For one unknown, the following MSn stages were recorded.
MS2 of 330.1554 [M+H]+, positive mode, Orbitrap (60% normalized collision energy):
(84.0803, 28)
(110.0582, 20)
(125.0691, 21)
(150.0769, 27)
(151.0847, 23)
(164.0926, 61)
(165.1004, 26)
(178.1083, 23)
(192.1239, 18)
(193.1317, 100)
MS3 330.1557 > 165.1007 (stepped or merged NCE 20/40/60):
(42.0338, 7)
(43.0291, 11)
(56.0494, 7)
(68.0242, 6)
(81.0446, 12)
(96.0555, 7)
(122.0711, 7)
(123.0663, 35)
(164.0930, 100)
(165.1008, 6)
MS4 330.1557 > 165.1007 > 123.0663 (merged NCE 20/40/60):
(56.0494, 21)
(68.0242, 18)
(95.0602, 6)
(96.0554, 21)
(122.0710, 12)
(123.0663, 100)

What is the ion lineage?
C16H20N5O3+ -(C9H9O3)-> C7H11N5+ -(C2H4N)-> C5H7N4+
1. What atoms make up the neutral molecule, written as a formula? C16H19N5O3
2. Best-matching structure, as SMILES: Nc1nc(COc2ccc3c(c2)OCO3)nc(N2CCCCC2)n1
